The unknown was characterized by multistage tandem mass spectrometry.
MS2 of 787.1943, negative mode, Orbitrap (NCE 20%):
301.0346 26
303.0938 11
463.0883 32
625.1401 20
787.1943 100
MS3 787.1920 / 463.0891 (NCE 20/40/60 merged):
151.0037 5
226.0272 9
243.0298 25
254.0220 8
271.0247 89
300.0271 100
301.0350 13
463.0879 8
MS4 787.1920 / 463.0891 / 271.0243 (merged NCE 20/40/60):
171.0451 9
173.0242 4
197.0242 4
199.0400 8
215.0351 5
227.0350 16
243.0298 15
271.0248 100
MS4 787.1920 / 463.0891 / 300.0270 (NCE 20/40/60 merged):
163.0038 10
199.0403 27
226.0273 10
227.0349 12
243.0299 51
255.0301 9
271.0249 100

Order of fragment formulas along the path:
C33H39O22-, minus C12H20O10 gives C21H19O12-, minus C7H12O6 gives C14H7O6-
C33H39O22-, minus C12H20O10 gives C21H19O12-, minus C6H11O5 gives C15H8O7-
Adduct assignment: [M-H]-
What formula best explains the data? C33H40O22
Elucidated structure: O=c1c(OC2OC(CO)C(O)C(O)C2O)c(-c2ccc(O)c(O)c2)oc2cc(OC3OC(COC4OC(CO)C(O)C(O)C4O)C(O)C(O)C3O)cc(O)c12
Compound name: Quercetin 3-O-beta-D-glucose-7-O-beta-D-gentiobioside
From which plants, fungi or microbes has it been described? Gleditsia triacanthos
